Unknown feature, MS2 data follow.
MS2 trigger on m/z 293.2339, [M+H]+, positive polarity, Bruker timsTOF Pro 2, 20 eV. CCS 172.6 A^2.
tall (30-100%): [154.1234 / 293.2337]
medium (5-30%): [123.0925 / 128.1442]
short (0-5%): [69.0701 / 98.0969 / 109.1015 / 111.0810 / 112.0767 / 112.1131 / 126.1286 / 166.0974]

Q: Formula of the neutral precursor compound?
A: C16H28N4O
Q: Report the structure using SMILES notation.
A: Cc1c(CCNC(=O)N2CCC(C)CC(C)C2)cnn1C
